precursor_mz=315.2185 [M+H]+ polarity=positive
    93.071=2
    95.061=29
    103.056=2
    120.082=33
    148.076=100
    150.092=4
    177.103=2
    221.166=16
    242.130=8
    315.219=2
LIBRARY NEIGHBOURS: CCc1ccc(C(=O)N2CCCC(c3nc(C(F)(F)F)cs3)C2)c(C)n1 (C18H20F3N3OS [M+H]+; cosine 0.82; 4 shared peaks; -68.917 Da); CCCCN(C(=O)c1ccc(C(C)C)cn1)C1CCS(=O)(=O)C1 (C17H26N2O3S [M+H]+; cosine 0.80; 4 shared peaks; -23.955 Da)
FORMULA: C18H26N4O
FRAGMENTS: 242.130 C14H16N3O+; 221.166 C13H21N2O+; 148.076 C9H10NO+; 120.082 C8H10N+; 95.061 C5H7N2+
SMILES: Cc1cc(C)c(C(=O)N(Cc2cnn(C)c2)CC(C)C)c(C)n1
INSTRUMENT: Bruker timsTOF Pro 2
COLLISION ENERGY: 40 eV
CCS: 176.5
